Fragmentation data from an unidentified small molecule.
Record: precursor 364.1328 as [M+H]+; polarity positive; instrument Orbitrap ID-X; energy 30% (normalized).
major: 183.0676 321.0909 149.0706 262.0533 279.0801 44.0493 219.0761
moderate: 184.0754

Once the [M+H]+ adduct is accounted for, M = 364.1328 - 1.0073 = 363.1255 Da.
Formula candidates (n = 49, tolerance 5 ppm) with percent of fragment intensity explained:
C15H15F2N7O2 0.0 ppm, 100%
C17H21N3O4S +0.7 ppm, 100%
C15H23F2N3OS2 +1.3 ppm, 94%
C11H22N7O3PS +3.5 ppm, 100%
C17H21N3O4S and C15H15F2N7O2 tie on the fragments. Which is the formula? C17H21N3O4S (+0.7 ppm, RDBE 9).
What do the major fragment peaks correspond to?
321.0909 C15H17N2O4S+, loss of C2H5N
279.0801 C13H15N2O3S+, loss of C4H7NO
262.0533 C13H12NO3S+, loss of C4H10N2O
149.0706 C8H9N2O+, loss of C9H13NO3S
44.0493 C2H6N+, loss of C15H16N2O4S
Interpreted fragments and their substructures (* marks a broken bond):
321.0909 *CC(=O)NCc1cccnc1Oc1cccc(S(C)(=O)=O)c1
279.0801 *NCc1cccnc1Oc1cccc(S(C)(=O)=O)c1
262.0533 *Cc1cccnc1Oc1cccc(S(C)(=O)=O)c1
149.0706 *CC(=O)NCc1cccnc1*
The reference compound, CC(N)CC(=O)NCc1cccnc1Oc1cccc(S(C)(=O)=O)c1, has the formula C17H21N3O4S.
